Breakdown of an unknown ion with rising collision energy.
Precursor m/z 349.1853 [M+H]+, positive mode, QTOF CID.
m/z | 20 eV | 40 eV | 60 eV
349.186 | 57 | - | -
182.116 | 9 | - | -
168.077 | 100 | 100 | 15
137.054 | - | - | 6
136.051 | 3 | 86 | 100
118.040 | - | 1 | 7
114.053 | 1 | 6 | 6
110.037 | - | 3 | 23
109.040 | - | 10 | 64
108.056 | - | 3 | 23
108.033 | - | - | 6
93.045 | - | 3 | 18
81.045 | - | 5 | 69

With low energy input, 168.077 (C7H10N3O2+) is the prominent product ion; with high energy input, 136.051 (C6H6N3O+) is.
Fragments: 168.077 C7H10N3O2+, 136.051 C6H6N3O+
Formula: C15H23F3N4O2
Smiles: COCCn1cc(NC(=O)N(CCC(F)(F)F)C2CCCC2)cn1
